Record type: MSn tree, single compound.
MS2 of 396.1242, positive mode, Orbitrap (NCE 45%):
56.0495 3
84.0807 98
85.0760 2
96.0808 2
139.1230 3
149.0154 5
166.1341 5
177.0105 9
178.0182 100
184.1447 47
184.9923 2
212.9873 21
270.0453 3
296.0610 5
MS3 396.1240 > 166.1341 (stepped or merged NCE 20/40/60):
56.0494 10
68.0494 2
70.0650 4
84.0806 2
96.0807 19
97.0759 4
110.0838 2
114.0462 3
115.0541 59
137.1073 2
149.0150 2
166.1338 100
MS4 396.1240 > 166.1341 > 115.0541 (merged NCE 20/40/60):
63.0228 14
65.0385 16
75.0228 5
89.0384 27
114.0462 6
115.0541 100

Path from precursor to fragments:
C19H24Cl2N3O2+ -(C10H8Cl2O2)-> C9H16N3+ -(H9N3)-> C9H7+
Adduct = [M+H]+
Formula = C19H23Cl2N3O2
Smiles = O=C(C1CC1c1ccc(Cl)cc1Cl)N1CCCC(N2CCNCC2=O)C1
